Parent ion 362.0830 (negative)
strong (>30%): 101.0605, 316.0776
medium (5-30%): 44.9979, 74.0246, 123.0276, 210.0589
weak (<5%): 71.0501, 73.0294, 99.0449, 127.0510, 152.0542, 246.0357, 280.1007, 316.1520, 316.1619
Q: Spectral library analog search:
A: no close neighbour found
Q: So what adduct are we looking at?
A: [M+HCOO]-
Q: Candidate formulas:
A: C14H20ClNO3S (-1.4 ppm), C10H18F3N3OS2 (+1.4 ppm), C9H17F2N3O5S (-2.8 ppm); 30 CHNOPSFCl formulas within 5 ppm
Q: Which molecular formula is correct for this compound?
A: C14H20ClNO3S
Q: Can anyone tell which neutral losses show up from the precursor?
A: CH2O2 (formic acid from the adduct) to 316.0776
Q: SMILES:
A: O=C(NCCCCc1ccc(Cl)s1)C(O)C1(O)CCC1
Q: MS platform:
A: Orbitrap ID-X
Q: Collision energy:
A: stepped or merged NCE 15/20/60
